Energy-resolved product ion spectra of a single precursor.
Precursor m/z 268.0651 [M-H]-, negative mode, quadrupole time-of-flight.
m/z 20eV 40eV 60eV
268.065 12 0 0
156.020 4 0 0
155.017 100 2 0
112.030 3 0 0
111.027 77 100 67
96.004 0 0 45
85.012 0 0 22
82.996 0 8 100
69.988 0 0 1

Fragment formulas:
111.027 C6H7S-, 96.004 C5H4S-, 85.012 C4H5S-, 82.996 C4H3S-
Proposed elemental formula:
C12H15NO4S
Give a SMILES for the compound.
CCc1ccsc1C(=O)N1CCOCC1C(=O)O
Any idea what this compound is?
4-(3-ethylthiophene-2-carbonyl)morpholine-3-carboxylic acid
